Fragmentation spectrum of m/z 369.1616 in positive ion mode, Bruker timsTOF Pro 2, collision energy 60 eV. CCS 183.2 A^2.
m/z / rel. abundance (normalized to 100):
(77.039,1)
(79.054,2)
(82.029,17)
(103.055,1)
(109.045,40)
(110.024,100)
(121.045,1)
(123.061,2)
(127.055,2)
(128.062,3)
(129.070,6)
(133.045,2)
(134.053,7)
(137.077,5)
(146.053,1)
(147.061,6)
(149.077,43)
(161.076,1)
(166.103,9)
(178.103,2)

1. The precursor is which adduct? [M+H]+
2. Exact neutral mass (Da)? 368.1536
3. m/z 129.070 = C10H9+
4. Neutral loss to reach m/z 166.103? C11H9NO3
5. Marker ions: 109.045 = fluorobenzyl
6. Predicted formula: C21H21FN2O3
7. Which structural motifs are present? amide, imide, benzene ring, aryl fluoride
8. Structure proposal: CC1c2ccc(F)cc2CCN1C(=O)CN1C(=O)C2C3C=CC(C3)C2C1=O
